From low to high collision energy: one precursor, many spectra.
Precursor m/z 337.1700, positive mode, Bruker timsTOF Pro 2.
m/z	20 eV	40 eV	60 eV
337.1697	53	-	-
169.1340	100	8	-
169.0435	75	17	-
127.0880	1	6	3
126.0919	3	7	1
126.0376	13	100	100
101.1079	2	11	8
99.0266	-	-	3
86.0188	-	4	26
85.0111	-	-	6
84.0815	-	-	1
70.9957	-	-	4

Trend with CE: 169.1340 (C9H17N2O+) dominant early, 126.0376 (C6H8NS+) dominant late.
{"adduct": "[M+H]+", "fragments": "169.1340 C9H17N2O+, 169.0435 C7H9N2OS+, 126.0376 C6H8NS+, 101.1079 C5H13N2+", "formula": "C16H24N4O2S", "smiles": "Cc1nc(CNC(=O)N2CCCN(C(=O)C3CC3)CC2)sc1C"}
